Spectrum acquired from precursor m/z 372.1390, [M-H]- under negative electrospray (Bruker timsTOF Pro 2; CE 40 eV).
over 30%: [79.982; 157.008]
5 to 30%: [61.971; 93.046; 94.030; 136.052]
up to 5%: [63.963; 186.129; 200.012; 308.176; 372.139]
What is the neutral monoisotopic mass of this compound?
373.1460
Precursor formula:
C19H22N3O3S-
Fragment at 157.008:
C5H5N2O2S-
Based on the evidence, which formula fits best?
C19H23N3O3S
Molecular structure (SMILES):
CC1(C)CCc2ccccc2C(NC(=O)c2ccnc(S(N)(=O)=O)c2)C1
